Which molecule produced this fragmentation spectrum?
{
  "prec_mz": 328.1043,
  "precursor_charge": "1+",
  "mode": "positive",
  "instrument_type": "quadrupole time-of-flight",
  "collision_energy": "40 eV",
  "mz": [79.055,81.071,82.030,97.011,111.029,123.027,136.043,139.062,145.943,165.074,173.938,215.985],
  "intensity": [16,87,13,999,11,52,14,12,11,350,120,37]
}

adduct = [M+H]+
formula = C15H21NO3S2
smiles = CS(=O)(=O)C1CN(C(=O)C2(c3cccs3)CCCCC2)C1
